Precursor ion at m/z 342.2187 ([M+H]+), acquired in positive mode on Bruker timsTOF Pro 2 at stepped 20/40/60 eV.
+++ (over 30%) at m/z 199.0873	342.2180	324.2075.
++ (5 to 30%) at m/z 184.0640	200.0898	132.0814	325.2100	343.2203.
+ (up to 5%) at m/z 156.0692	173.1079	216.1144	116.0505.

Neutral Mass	341.2103
Formula	C20H27N3O2
Neutral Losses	H2O (water) to 324.2075
Groups	amide, alcohol, benzene ring, pyrazole
Smiles	CCc1c(C(=O)NCC2(O)CCCCCC2)cnn1-c1ccccc1
Name	5-ethyl-N-[(1-hydroxycycloheptyl)methyl]-1-phenyl-1H-pyrazole-4-carboxamide
